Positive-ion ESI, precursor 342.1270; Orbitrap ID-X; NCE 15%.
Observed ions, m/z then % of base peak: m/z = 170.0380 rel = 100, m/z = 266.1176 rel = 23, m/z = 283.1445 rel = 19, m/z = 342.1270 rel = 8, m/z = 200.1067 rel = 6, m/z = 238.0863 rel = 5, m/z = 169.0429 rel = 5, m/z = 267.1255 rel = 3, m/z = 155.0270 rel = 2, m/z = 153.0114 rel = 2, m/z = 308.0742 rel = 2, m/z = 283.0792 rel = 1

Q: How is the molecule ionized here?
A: [M+H]+
Q: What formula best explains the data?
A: C18H19N3O2S
Q: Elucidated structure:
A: CCOc1ccc2ccccc2c1C1NC(=S)NC(C)=C1C(N)=O
